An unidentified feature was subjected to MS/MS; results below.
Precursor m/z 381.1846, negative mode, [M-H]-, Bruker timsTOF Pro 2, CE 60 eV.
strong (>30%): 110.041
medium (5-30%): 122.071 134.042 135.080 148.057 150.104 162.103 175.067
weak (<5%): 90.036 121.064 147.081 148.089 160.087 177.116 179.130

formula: C20H23FN6O
smiles: CCc1nc(C2CCN(C(=O)c3cc(C)n(-c4ccc(F)cc4)n3)CC2)n[nH]1
